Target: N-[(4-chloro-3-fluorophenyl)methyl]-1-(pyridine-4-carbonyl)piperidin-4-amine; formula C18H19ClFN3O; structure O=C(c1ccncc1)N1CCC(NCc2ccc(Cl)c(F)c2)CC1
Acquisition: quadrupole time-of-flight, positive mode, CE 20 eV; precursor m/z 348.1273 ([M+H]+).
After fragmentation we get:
106.029 9 C6H4NO+
143.006 56 C7H5ClF+
177.101 3 C10H13N2O+
189.103 58 C11H13N2O+
348.128 100 C18H20ClFN3O+
CCS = 183.3
